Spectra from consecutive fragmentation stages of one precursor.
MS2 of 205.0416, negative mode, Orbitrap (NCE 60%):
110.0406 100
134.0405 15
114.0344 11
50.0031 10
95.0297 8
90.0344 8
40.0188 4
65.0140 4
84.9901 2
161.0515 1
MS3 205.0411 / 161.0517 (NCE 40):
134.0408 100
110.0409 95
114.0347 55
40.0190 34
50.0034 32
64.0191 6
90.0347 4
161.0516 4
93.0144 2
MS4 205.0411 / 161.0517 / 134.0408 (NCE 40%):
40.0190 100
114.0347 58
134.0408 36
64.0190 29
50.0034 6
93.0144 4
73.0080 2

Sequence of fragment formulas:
C10H6FN2O2-, minus CO2 gives C9H6FN2-, minus CHN gives C8H5FN-
Which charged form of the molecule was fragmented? [M-H]-
Elemental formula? C10H7FN2O2
SMILES: O=C(O)c1cnn(-c2ccc(F)cc2)c1
